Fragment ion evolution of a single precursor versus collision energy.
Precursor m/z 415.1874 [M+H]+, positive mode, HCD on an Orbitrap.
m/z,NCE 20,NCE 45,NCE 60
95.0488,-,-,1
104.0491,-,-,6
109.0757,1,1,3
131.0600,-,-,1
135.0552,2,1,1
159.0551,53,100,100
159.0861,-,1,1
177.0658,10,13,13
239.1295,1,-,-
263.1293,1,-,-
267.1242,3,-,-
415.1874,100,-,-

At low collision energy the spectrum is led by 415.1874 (C23H23N6O2+); at high energy, 159.0551 (C9H7N2O+) takes over.
Question: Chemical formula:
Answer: C23H22N6O2
Question: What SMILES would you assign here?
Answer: Cc1cc(NC(=O)c2nn(C)c3ccccc23)ccc1NC(=O)c1cnc2n1CCC2
